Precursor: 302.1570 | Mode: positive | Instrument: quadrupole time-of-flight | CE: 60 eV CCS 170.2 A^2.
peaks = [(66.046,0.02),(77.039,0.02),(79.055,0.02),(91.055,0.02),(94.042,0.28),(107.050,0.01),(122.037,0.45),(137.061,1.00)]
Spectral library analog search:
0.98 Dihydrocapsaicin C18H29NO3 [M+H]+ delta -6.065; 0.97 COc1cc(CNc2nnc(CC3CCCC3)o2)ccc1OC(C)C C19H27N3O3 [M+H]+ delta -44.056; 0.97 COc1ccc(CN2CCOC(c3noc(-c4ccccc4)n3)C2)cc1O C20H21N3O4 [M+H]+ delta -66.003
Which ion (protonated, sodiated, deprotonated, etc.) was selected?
[M+H]+
Exact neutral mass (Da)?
301.1489
Determine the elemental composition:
C15H21F2NO3
Output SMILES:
N1(Cc2ccc(OC(F)F)c(OC)c2)CCC(CO)CC1
